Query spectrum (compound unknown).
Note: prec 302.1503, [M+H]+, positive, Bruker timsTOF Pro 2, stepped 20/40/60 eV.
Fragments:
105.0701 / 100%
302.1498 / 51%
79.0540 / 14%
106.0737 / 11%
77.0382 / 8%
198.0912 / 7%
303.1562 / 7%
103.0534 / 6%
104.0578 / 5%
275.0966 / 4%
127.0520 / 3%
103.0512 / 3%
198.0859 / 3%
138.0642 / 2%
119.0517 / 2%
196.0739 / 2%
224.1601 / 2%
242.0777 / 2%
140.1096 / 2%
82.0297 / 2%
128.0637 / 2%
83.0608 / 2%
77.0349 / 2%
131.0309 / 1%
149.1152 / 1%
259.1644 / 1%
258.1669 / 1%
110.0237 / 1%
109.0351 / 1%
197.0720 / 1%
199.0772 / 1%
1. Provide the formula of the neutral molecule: C16H19N3O3
2. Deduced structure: c1cc(C)ccc1CN(CC)C(=O)c1c(C(=O)O)cnn1C
3. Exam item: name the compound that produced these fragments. 5-{ethyl[(4-methylphenyl)methyl]carbamoyl}-1-methyl-1H-pyrazole-4-carboxylic acid
